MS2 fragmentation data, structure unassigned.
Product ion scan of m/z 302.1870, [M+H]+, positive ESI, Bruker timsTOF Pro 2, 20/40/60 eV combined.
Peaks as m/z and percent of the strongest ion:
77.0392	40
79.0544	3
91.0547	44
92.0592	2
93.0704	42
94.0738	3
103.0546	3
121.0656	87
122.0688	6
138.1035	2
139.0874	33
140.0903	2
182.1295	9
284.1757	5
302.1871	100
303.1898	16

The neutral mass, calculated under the [M+H]+ assumption, is 302.1870 - 1.0073 = 301.1797 Da.
How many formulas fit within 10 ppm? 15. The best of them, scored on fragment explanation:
C14H24FN3O3 -1.5 ppm, 92%
C17H23N3O2 +2.3 ppm, 91%
C10H20FN9O +7.4 ppm, 91%
Fragment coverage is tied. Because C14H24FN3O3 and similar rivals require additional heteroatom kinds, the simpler C17H23N3O2 is chosen (+2.3 ppm; RDBE 8).
My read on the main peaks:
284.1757 C17H22N3O+, loss of water (H2O)
182.1295 C9H16N3O+, loss of C8H8O
139.0874 C7H11N2O+, loss of C10H13NO
121.0656 C8H9O+, loss of C9H15N3O
103.0546 C8H7+, loss of C9H17N3O2
93.0704 C7H9+, loss of C10H15N3O2
91.0547 C7H7+, loss of C10H17N3O2; benzyl/tropylium
77.0392 C6H5+, loss of C11H19N3O2; phenyl
The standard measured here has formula C17H23N3O2 and structure Cc1nnc(C2CCCN(Cc3ccc(CO)cc3)C2C)o1.
